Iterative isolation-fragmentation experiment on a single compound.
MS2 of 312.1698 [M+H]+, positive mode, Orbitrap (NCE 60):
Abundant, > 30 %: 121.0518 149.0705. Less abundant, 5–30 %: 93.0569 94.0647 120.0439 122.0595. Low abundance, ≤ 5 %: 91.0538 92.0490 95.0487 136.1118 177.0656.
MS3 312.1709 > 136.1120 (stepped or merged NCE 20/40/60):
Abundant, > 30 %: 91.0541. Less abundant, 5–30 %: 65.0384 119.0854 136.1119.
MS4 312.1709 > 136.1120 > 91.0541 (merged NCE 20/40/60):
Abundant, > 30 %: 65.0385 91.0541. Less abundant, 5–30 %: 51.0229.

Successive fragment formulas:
C18H22N3O2+ -(C9H8N2O2)-> C9H14N+ -(C2H7N)-> C7H7+
What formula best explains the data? C18H21N3O2. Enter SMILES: O=C(Cn1nc(C2CC2)ccc1=O)NCCCc1ccccc1.
